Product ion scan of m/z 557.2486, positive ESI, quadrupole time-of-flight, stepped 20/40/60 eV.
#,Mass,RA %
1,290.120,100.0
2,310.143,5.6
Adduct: [2M+Na]+
Formula: C14H21NO2S
Precursor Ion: C28H42N2NaO4S2+
Fragments: 290.120 C14H21NNaO2S+
